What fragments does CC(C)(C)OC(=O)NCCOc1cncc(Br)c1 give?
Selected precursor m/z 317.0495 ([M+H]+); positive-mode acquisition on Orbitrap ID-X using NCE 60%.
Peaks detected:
30-100%: 173.9550 [C5H5BrNO+], 88.0389 [C3H6NO2+] | 5-30%: 112.0390 [C5H6NO2+], 95.0363 [C5H5NO+], 44.0493 [C2H6N+]
